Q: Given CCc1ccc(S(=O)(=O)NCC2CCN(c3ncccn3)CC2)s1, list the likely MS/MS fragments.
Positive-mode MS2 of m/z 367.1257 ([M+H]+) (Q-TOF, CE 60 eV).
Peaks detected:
mz 77.039 abund 190 (C6H5+)
mz 79.030 abund 187 (C4H3N2+)
mz 96.057 abund 206 (C4H6N3+)
mz 99.027 abund 763 (C5H7S+)
mz 108.056 abund 999 (C5H6N3+)
mz 120.057 abund 237 (C6H6N3+)
mz 122.072 abund 741 (C6H8N3+)
mz 134.072 abund 167 (C7H8N3+)
mz 146.072 abund 154 (C8H8N3+)
mz 148.087 abund 353 (C8H10N3+)
mz 174.989 abund 134 (C6H7O2S2+)
mz 176.119 abund 129 (C10H14N3+)
Collision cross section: 181.0
